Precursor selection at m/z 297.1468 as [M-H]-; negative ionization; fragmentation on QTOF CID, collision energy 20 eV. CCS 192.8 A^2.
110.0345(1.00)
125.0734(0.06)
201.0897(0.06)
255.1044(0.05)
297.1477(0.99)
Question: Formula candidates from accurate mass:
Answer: C15H18N6O (-0.4 ppm), C13H28FO2PS (+3.1 ppm), C14H22F4O2 (-5.1 ppm), C17H24F2S (-8.7 ppm); 28 CHNOPSFCl formulas within 10 ppm
Question: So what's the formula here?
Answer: C15H18N6O
Question: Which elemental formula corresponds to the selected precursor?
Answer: C15H17N6O-
Question: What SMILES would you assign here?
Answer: Cc1ccc(-c2noc(-c3c(NC(C)C)n[nH]c3N)n2)cc1
Question: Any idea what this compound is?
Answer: 4-[3-(4-methylphenyl)-1,2,4-oxadiazol-5-yl]-N3-(propan-2-yl)-1H-pyrazole-3,5-diamine
